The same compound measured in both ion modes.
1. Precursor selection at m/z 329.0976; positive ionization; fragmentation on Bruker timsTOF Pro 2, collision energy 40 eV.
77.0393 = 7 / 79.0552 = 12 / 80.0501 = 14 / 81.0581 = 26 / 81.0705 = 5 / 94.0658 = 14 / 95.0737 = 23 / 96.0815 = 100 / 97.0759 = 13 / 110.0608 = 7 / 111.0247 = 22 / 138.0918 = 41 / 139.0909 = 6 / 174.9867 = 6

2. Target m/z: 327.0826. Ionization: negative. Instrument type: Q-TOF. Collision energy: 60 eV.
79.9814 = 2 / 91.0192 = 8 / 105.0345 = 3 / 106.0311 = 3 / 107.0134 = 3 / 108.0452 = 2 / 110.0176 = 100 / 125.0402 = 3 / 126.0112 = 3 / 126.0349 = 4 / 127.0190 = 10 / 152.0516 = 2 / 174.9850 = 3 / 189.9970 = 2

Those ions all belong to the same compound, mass 328.0903 from 329.0976 as [M+H]+, 328.0899 from 327.0826 as [M-H]-.
FORMULA	C14H17FN2O4S
FRAGMENTS	from the [M+H]+ precursor, 138.0918 C8H12NO+; 111.0247 C6H4FO+; 96.0815 C6H10N+; 95.0737 C6H9N+; 81.0581 C5H7N+
SMILES	Cc1noc(C)c1CC(C)NS(=O)(=O)c1cc(O)cc(F)c1
NAME	N-[1-(3,5-dimethyl-1,2-oxazol-4-yl)propan-2-yl]-3-fluoro-5-hydroxybenzene-1-sulfonamide
